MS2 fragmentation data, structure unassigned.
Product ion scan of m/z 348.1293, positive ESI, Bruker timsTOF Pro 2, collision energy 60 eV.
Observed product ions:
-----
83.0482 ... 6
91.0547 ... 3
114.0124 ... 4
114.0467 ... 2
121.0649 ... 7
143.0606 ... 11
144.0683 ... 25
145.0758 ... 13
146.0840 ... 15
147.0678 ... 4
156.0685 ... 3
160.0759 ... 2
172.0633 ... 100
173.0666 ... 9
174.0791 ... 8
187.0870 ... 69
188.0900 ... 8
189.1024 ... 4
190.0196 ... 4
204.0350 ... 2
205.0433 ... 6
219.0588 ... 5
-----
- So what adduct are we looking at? [M+H]+
- Neutral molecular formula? C16H18FN5OS
- Give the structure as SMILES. COc1ccc(-n2ccnc2SCc2ncnn2CCF)c(C)c1
